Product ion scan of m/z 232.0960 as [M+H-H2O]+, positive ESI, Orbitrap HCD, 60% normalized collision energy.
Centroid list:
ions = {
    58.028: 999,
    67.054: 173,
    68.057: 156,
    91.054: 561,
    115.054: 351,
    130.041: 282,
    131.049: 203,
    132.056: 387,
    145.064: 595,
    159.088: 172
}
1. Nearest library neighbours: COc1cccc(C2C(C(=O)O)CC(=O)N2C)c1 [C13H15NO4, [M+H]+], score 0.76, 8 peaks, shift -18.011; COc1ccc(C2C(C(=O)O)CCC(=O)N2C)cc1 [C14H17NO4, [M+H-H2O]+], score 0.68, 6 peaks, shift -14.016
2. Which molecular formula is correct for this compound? C13H15NO4
3. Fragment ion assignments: 145.064 C10H9O+; 91.054 C7H7+; 58.028 C2H4NO+
4. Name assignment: 2-(4-methoxyphenyl)-1-methyl-5-oxopyrrolidine-3-carboxylic acid
5. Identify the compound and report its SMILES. OC(=O)C1CC(=O)N(C)C1c1ccc(OC)cc1
